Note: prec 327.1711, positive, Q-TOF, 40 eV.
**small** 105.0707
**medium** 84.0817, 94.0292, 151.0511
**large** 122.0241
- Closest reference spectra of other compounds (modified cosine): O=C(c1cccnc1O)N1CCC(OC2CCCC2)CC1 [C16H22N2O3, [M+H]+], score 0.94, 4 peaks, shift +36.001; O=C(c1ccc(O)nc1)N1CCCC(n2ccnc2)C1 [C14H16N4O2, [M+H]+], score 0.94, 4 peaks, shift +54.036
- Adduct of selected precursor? [M+H]+
- What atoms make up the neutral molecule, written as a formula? C19H22N2O3
- Write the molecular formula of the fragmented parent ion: C19H23N2O3+
- Which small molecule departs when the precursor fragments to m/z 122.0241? C13H19NO
- Any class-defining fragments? 84.0817 = tetrahydropyridinium (piperidine type)
- Substructures: amide, benzene ring, pyridine, piperidine
- Predicted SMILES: O=C(c1cccnc1O)N1CCC(OCCc2ccccc2)CC1
- Identity: 3-[4-(2-phenylethoxy)piperidine-1-carbonyl]pyridin-2-ol
